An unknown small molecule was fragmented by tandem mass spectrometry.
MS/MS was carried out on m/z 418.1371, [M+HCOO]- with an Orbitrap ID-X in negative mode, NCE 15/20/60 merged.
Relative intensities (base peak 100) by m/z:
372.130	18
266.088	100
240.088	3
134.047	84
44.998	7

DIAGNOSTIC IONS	134.047 = deprotonated adenine
FORMULA	C17H19N5O5
NP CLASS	Carbohydrates / Nucleosides
SMILES	c1(O)ccc(CNc2ncnc3c2ncn3C2OC(CO)C(O)C2O)cc1
NAME	N6-(4-Hydroxybenzyl)-adenosine
REPORTED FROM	Solanum lycopersicum, Gastrodia elata
